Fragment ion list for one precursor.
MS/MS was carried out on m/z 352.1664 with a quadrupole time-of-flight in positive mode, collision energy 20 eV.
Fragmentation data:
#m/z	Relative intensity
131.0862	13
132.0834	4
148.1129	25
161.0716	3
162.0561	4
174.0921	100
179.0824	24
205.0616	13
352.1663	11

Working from [M+H]+: M = 352.1664 - 1.0073 = 351.1591 Da.
Even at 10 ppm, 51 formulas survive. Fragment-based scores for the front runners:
C13H21N9OS +0.4 ppm, 98%
C17H22FN3O4 -0.9 ppm, 98%
C20H21N3O3 +2.4 ppm, 98%
C15H22ClN7O +4.8 ppm, 98%
C14H22N7O2P +5.3 ppm, 98%
Parsimony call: C20H21N3O3 (+2.4 ppm, RDBE 12) beats C13H21N9OS, which covers the fragments equally but needs more heteroatom kinds.
Key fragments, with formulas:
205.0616 C10H9N2O3+, loss of C10H13N
179.0824 C9H11N2O2+, loss of C11H11NO
174.0921 C11H12NO+, loss of C9H10N2O2
148.1129 C10H14N+, loss of C10H8N2O3
131.0862 C10H11+, loss of C10H11N3O3
Possible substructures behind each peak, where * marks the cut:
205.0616 *C(=O)NCCn1c(=O)oc2ccccc21
179.0824 *NCCn1c(=O)oc2ccccc21
174.0921 *C(=O)N1CCc2ccccc2C1C
148.1129 *N1CCc2ccccc2C1C
Final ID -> c12ccccc1C(C)N(C(=O)NCCn1c(=O)oc3ccccc31)CC2 | C20H21N3O3
